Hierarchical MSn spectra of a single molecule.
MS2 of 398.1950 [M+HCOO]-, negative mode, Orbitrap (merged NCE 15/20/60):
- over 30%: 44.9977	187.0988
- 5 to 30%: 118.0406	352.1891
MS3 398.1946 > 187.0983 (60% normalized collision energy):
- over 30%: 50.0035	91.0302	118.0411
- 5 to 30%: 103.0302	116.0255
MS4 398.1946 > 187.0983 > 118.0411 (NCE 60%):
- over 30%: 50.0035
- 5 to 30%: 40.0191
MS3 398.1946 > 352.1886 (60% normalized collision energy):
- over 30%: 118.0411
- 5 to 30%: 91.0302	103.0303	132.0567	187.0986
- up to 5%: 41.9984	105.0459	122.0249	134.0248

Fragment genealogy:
C19H24N7O3- -(C9H13N3O3)-> C10H11N4- -(C4H7N)-> C6H4N3-
C19H24N7O3- -(CH2O2)-> C18H22N7O-
- Predicted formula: C18H23N7O
- Annotated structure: c1(C#N)ccc(N2CCN(C(=O)NC(C)c3cnn(C)c3C)CC2)nc1
